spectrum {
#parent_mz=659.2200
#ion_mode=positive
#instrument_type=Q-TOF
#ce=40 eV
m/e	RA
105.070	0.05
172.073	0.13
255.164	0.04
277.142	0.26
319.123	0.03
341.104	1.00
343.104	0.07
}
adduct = [2M+Na]+
neutral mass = 318.1150
formula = C15H18N4O2S
rdbe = 9
smiles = Cc1ccccc1CS(=O)(=O)Nc1nn(C(C)C)cc1C#N
